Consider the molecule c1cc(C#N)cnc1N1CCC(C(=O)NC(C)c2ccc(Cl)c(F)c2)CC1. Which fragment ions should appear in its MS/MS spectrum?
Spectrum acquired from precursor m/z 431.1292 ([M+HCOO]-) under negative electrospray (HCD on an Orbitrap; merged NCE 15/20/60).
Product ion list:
44.9977 8
50.0031 3 C3N-
91.0297 13 C5H3N2-
118.0406 84 C6H4N3-
128.9908 3 C6H3ClF-
385.1235 100 C20H19ClFN4O-
